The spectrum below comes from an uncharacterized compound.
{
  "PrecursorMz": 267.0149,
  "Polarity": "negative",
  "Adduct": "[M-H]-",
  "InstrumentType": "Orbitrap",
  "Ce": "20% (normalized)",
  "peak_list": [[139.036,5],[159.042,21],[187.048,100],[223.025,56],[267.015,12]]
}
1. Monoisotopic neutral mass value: 268.0226
2. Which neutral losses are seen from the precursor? CO2 (carbon dioxide) to 223.025
3. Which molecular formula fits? C9H8ClF3N2O2
4. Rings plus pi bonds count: 5
5. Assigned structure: O=C(O)Cn1nc(C(F)(F)F)c(Cl)c1C1CC1
